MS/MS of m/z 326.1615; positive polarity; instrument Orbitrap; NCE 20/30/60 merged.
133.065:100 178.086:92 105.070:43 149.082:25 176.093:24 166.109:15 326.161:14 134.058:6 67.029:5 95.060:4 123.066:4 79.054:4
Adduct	[M+H]+
Candidate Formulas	C9H21ClFN9O (+0.2 ppm), C17H19N5O2 (+1.1 ppm), C12H22F3N5S (-1.8 ppm), C12H20ClN9 (+3.7 ppm); 14 CHNOPSFCl formulas within 5 ppm
Formula	C17H19N5O2
Fragments	178.086 C10H12NO2+, 176.093 C8H10N5+, 149.082 C7H9N4+, 133.065 C9H9O+, 105.070 C8H9+
Smiles	CCc1nn(C)c2n[nH]c(NC(=O)C3CCc4cccc(O)c43)c12
